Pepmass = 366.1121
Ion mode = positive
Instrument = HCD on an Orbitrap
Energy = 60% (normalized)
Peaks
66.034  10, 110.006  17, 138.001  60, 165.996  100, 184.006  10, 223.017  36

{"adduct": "[M+H]+", "formula": "C16H19N3O5S", "precursor_ion": "C16H20N3O5S+", "fragments": "223.017 C9H7N2O3S+, 165.996 C7H4NO2S+, 66.034 C4H4N+", "rdbe": "9", "smiles": "COC(=O)C1CCN(C(=O)c2cc3c(=O)n(C)c(=O)n(C)c3s2)CC1"}
